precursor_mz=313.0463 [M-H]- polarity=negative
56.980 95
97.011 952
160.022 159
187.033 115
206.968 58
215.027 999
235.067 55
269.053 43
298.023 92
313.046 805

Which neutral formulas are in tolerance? C12H14ClF3O4 (+1.0 ppm), C18H15ClOS (+1.2 ppm), C14H16FO3PS (-1.9 ppm), C16H14N2OS2 (-3.8 ppm); 42 CHNOPSFCl formulas within 5 ppm. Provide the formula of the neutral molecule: C16H14N2OS2. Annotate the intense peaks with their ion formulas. 215.027 C11H7N2OS-; 160.022 C9H6NS-; 97.011 C5H5S-. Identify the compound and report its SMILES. c1ncc(-c2cccs2)cc1CNC(=O)c1ccc(C)s1. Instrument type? Orbitrap ID-X. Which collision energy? stepped or merged NCE 20/30/60.
